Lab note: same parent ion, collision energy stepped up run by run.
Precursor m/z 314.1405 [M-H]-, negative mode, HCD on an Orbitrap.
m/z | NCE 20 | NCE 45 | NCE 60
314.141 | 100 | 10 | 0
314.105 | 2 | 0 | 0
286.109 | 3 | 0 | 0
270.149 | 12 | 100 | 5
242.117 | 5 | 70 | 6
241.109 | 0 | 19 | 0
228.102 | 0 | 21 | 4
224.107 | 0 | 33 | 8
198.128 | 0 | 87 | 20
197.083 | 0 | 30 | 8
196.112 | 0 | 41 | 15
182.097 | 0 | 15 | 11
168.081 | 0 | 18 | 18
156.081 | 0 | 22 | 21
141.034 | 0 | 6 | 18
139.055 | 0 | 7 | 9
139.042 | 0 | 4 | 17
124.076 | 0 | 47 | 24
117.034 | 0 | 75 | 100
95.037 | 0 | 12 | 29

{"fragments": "270.149 C17H20NO2-; 242.117 C15H16NO2-; 241.109 C15H15NO2-; 228.102 C14H14NO2-; 224.107 C15H14NO-; 198.128 C14H16N-; 196.112 C14H14N-; 182.097 C13H12N-", "formula": "C18H21NO4", "smiles": "c1ccccc1-c1c(O)c(C(=O)OCC)c(C)n(CCC)c1=O"}
